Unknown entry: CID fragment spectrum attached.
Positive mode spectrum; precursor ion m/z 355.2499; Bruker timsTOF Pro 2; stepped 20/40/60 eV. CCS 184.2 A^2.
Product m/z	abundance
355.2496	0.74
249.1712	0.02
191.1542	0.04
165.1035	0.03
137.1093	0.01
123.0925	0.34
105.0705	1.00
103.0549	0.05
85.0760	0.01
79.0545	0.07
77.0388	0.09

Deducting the [M+H]+ adduct from the precursor gives 355.2499 - 1.0073 = 354.2426 Da.
23 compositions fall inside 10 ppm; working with C21H30N4O (+1.9 ppm; RDBE 9).
Which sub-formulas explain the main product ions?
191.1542 C12H19N2+, loss of C9H12N2O
123.0925 C7H11N2+, loss of C14H20N2O
105.0705 C8H9+, loss of C13H22N4O
103.0549 C8H7+, loss of C13H24N4O
79.0545 C6H7+, loss of C15H24N4O
77.0388 C6H5+, loss of C15H26N4O; phenyl
Fragmentation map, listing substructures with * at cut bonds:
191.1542 *N1CCN(Cc2ccccc2C)CC1
123.0925 *Cc1c(C)nn(C)c1C
105.0705 *Cc1ccccc1C
103.0549 *Cc1ccccc1C
Formula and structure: C21H30N4O; Cc1ccccc1CN1CCN(C(=O)CCc2c(C)nn(C)c2C)CC1
